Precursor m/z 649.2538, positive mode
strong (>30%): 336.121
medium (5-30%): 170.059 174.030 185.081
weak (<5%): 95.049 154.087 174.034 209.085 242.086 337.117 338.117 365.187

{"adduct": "[2M+Na]+", "formula": "C18H19NO4", "fragments": "336.121 C18H19NNaO4+; 170.059 C9H9NNaO+", "smiles": "Cc1ccc(NC(=O)COc2ccc3c(c2)OCCO3)c(C)c1", "instrument": "Bruker timsTOF Pro 2", "collision_energy": "60 eV", "ccs": "261.0"}
